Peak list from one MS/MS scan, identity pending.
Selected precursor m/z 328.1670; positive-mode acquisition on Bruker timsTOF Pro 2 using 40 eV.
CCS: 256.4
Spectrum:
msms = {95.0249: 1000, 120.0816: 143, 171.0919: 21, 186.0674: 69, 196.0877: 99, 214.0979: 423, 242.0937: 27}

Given [M+H]+, one obtains M = 328.1670 - 1.0073 = 327.1597 Da.
Q: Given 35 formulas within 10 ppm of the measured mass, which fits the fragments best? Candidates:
C16H26NO4P -0.7 ppm, 100%
C17H26ClNO3 -1.2 ppm, 100%
C18H21N3O3 +4.4 ppm, 100%
C11H18FN9O2 +9.1 ppm, 100%
Tied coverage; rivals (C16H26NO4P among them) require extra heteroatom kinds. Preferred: C18H21N3O3, +4.4 ppm, RDBE 10.
Top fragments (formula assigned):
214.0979 C12H12N3O+, loss of C6H10O2
196.0877 C12H10N3+, loss of C6H12O3
186.0674 C10H8N3O+, loss of C8H14O2
120.0816 C8H10N+, loss of C10H12N2O3
95.0249 C4H3N2O+, loss of C14H19NO2
Putative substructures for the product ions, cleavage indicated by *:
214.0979 *C(C)c1cccc(NC(=O)c2ccnn2*)c1
186.0674 *c1cccc(NC(=O)c2ccnn2*)c1
120.0816 *Nc1cccc(C(*)C)c1
95.0249 *C(=O)c1ccnn1*
Name: 2-[3-(1-cyclopentyl-1H-pyrazole-5-amido)phenyl]propanoic acid; Formula: C18H21N3O3; SMILES: CC(C(=O)O)c1cccc(NC(=O)c2ccnn2C2CCCC2)c1
